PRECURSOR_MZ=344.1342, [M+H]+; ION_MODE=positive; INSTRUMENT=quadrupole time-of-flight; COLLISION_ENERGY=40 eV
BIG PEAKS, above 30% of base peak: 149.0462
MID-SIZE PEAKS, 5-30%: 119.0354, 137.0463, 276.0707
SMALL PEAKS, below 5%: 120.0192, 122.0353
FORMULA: C14H16F3N5O2
SMILES: O=C(Cn1[nH]cc2c(=O)ncnc1-2)N(CC(F)(F)F)C1CCCC1
NAME: N-cyclopentyl-2-{4-oxo-1H,2H,4H-pyrazolo[3,4-d]pyrimidin-1-yl}-N-(2,2,2-trifluoroethyl)acetamide
